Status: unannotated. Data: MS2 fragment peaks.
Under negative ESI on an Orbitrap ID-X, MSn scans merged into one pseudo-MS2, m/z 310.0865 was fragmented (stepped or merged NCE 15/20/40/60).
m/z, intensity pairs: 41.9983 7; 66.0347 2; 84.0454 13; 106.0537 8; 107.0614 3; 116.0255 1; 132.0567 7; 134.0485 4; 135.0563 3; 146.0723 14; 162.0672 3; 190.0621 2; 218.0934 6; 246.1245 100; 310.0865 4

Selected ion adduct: [M-H]-
Annotate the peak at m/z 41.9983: CNO-
Neutral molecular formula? C13H17N3O4S
Degree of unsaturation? 7
Structural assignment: CNS(=O)(=O)c1ccc(C(=O)N2CCOCC23CC3)cn1
